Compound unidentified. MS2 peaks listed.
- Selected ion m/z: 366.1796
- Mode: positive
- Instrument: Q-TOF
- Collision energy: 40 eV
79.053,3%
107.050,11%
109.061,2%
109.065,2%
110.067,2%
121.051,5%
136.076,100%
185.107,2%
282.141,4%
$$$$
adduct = [M+Na]+
neutral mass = 343.1896
precursor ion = C19H25N3NaO3+
fragments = 136.076 C8H10NO+, 107.050 C7H7O+
formula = C19H25N3O3
rdbe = 9
groups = amide; methoxy; benzene ring
smiles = COc1ccccc1C(NC(=O)CCC1CCCC1)c1noc(C)n1
name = 3-cyclopentyl-N-[(2-methoxyphenyl)(5-methyl-1,2,4-oxadiazol-3-yl)methyl]propanamide
